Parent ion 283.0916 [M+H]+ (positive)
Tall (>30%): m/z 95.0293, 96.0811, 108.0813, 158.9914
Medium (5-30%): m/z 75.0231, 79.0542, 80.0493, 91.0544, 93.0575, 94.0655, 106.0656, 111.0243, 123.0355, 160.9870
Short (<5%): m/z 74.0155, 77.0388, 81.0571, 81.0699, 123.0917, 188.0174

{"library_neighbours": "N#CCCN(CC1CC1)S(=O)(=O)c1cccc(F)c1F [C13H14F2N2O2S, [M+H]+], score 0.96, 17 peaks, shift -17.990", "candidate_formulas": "C21H11F (-0.5 ppm), C13H15FN2O2S (+1.8 ppm), C10H16F2N2O3S (-2.3 ppm), C9H15FN2O7 (-7.1 ppm), C13H12F2N2O3 (+9.7 ppm); 35 CHNOPSFCl formulas within 10 ppm", "formula": "C13H15FN2O2S", "precursor_ion": "C13H16FN2O2S+", "diagnostic_ions": "77.0388 = phenyl", "smiles": "N#CCCN(CC1CC1)S(=O)(=O)c1ccccc1F", "instrument": "Bruker timsTOF Pro 2", "collision_energy": "40 eV", "ccs": "158.0"}
